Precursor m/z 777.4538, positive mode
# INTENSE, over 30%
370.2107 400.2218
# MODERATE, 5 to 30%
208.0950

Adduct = [2M+Na]+
Formula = C20H31N3O4
Precursor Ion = C40H62N6NaO8+
Fragments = 400.2218 C20H31N3NaO4+, 370.2107 C19H29N3NaO3+, 208.0950 C9H15NNaO3+
Smiles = CCn1cnc2c1CCN(C(=O)CCOCC1CCCO1)C21CCOCC1
Instrument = Bruker timsTOF Pro 2
Collision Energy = 60 eV
Ccs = 269.5
